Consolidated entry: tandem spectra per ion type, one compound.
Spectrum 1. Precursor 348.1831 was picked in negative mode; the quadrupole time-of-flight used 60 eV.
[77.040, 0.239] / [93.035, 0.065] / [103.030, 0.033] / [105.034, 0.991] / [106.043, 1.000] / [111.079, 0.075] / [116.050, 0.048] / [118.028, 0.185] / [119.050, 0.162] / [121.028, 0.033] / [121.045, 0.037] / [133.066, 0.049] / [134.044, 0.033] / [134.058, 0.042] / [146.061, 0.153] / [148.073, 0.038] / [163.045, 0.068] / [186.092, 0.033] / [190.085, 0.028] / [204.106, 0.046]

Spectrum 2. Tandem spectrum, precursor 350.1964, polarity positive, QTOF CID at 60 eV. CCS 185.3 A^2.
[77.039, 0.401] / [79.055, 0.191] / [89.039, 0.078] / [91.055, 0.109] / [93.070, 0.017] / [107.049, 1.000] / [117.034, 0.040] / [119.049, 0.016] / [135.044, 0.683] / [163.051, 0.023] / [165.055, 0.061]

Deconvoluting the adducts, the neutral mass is 349.1904 from 348.1831 as [M-H]-, 349.1891 from 350.1964 as [M+H]+.
1. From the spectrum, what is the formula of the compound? C19H27NO5
2. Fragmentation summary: from the [M-H]- precursor, 119.050 C8H7O-; 118.028 C7H4NO-; 106.043 C7H6O-; 105.034 C7H5O-; 77.040 C6H5-
3. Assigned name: 4-methoxy-3-({3-[(oxan-4-yl)methyl]morpholin-4-yl}methyl)benzoic acid
4. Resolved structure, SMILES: OC(=O)c1ccc(OC)c(CN2CCOCC2CC2CCOCC2)c1
